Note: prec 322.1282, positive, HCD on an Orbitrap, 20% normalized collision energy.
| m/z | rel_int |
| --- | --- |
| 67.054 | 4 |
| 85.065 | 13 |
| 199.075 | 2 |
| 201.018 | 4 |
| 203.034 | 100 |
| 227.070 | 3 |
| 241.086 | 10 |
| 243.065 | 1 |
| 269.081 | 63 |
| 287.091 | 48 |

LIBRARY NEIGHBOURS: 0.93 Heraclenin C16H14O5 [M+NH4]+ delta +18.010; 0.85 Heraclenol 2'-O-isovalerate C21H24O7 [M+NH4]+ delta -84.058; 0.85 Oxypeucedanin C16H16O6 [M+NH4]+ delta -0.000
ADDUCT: [M+NH4]+
FORMULA: C16H16O6
FRAGMENTS: 287.091 C16H15O5+, 269.081 C16H13O4+, 203.034 C11H7O4+
CLASS: Phenylpropanoids and polyketides > Coumarins and derivatives > Furanocoumarins
NP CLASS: Shikimates and Phenylpropanoids / Coumarins
SMILES: CC(C)(O)C(O)COc1c2occc2cc2ccc(=O)oc12
NAME: Heraclenol
MAIN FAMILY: Rutaceae
